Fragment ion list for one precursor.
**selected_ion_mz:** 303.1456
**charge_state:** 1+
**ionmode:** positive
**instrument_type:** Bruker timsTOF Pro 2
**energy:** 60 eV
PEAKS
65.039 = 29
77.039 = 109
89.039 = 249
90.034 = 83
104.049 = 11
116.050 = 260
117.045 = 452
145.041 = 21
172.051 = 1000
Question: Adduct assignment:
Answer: [M+H]+
Question: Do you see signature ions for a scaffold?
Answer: 77.039 = phenyl
Question: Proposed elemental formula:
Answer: C15H18N4O3
Question: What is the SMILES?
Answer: CC(C)OC(=O)CCNC(=O)c1cnn(-c2ccccc2)n1
